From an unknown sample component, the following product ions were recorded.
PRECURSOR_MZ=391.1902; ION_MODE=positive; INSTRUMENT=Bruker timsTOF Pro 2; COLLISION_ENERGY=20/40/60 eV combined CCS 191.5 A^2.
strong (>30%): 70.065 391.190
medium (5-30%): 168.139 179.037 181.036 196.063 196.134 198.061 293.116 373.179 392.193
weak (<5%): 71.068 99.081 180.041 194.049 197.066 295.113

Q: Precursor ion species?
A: [M+H]+
Q: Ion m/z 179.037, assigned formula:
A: C9H8ClN2+
Q: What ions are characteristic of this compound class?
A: 70.065 = pyrrolinium (proline/pyrrolidine immonium)
Q: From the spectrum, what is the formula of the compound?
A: C20H27ClN4O2
Q: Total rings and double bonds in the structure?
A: 9
Q: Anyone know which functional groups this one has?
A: amide, benzene ring, pyrrolidine, imidazole, aryl chloride
Q: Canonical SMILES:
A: Cn1c(CNC(=O)C2CCCN2C(=O)CC(C)(C)C)nc2cccc(Cl)c21
Q: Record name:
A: N-[(7-chloro-1-methyl-1H-1,3-benzodiazol-2-yl)methyl]-1-(3,3-dimethylbutanoyl)pyrrolidine-2-carboxamide
